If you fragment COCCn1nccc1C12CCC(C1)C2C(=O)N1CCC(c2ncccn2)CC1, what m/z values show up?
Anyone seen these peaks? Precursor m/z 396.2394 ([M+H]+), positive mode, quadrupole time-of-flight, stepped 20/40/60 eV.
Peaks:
119.062 (0.03)[C7H7N2+] 133.077 (0.04)[C8H9N2+] 147.093 (0.10)[C9H11N2+] 159.093 (0.04)[C10H11N2+] 162.104 (0.05)[C9H12N3+] 164.119 (0.29)[C9H14N3+] 173.108 (0.03)[C11H13N2+] 175.088 (0.02)[C10H11N2O+] 191.119 (0.07)[C11H15N2O+] 201.103 (0.08)[C12H13N2O+]
205.135 (0.03)[C12H17N2O+] 233.129 (0.18)[C13H17N2O2+] 364.214 (0.03)[C21H26N5O+] 396.241 (1.00)[C22H30N5O2+]
CCS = 201.4
